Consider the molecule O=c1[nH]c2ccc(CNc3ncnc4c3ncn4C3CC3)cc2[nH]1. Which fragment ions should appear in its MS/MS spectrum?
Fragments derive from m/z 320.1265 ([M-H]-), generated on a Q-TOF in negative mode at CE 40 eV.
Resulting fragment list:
- high (30-100%): 145.0406 [C8H5N2O-]	174.0790 [C8H8N5-]
- mid (5-30%): 117.0447 [C7H5N2-]	133.0385	134.0466 [C5H4N5-]
- low (0-5%): 92.0260	132.0300 [C5H2N5-]	146.0497
CCS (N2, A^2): 191.2
